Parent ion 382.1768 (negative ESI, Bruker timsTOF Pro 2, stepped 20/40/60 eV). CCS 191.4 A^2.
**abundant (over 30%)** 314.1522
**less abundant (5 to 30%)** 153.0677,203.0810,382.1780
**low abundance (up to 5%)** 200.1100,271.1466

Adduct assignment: [M-H]-. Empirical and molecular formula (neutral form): C21H25N3O4. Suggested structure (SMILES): CCNC(=O)c1cccc(CNC(=O)C2CCCCN2C(=O)c2ccco2)c1.
